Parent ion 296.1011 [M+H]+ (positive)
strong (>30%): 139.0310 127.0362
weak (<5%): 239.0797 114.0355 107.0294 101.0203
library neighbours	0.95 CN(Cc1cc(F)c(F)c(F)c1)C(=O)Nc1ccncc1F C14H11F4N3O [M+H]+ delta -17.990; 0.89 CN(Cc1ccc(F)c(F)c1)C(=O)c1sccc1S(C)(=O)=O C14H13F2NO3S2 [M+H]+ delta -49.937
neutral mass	295.0932
formula	C14H12F3N3O
groups	urea, benzene ring, pyridine, aryl fluoride
smiles	CN(Cc1ccc(F)c(F)c1)C(=O)Nc1ccncc1F
instrument	Bruker timsTOF Pro 2
collision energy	40 eV
ccs	165.8
